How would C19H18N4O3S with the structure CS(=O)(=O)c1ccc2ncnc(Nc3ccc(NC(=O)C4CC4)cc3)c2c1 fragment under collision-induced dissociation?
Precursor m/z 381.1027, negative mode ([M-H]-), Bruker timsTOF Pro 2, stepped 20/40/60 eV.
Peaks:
strong (>30%): 381.1030
medium (5-30%): 233.0836 234.0911 247.0990 258.1043 259.1111 261.0777 301.1095 302.1174
weak (<5%): 244.0870 274.1235 312.0691
